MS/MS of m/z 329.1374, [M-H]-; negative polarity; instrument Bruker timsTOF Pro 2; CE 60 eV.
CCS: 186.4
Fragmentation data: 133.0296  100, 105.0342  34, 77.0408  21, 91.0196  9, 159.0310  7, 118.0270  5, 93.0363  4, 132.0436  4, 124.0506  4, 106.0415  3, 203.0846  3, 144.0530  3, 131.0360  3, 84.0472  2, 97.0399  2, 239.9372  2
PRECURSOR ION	C15H17N6O3-
FRAGMENTS	133.0296 C8H5O2-; 105.0342 C7H5O-; 77.0408 C6H5-
FORMULA	C15H18N6O3
GROUPS	amide; methoxy; benzene ring; piperazine
SMILES	COc1ccccc1C(=O)N1CCN(C(=O)Cn2cnnn2)CC1
